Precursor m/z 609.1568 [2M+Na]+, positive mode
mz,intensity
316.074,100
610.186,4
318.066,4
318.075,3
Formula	C13H15N3O3S
Instrument	Bruker timsTOF Pro 2
Collision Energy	20 eV
Ccs	228.6
